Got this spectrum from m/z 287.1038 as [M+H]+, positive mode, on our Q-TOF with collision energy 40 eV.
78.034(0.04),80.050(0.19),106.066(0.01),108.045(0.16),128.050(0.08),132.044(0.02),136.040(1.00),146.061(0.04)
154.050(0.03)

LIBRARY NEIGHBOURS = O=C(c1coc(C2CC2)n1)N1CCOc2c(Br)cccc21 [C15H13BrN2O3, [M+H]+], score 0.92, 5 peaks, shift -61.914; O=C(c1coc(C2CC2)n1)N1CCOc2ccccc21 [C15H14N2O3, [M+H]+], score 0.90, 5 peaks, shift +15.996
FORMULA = C15H14N2O4
FRAGMENTS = 136.040 C7H6NO2+; 108.045 C6H6NO+; 80.050 C5H6N+
GROUPS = carboxylic acid, amide, benzene ring
SMILES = O=C(O)Cc1ccccc1NC(=O)c1coc(C2CC2)n1
